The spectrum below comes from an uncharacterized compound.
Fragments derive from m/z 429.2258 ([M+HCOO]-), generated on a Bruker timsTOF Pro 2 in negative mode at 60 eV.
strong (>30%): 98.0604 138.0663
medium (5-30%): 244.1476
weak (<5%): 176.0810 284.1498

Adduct [M+HCOO]- -> M = 429.2258 - 44.9982 = 384.2276 Da
Taking C20H28N6O2 from the 53 candidates at 10 ppm (+0.6 ppm error, RDBE 10).
Main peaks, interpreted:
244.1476 C14H18N3O-, loss of C7H11N3O3
138.0663 C6H8N3O-, loss of C15H21N3O3
98.0604 C5H8NO-, loss of C16H21N5O3
Explained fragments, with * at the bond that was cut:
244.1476 *CC(CNC(=O)C1(C)CC1)C(C*)c1cncn1C
138.0663 *N(*)C(=O)c1cn(C)nc1C
98.0604 *NC(=O)C1(C)CC1
Taken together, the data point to Cc1nn(C)cc1C(=O)N1CC(CNC(=O)C2(C)CC2)C(c2cncn2C)C1 (C20H28N6O2).
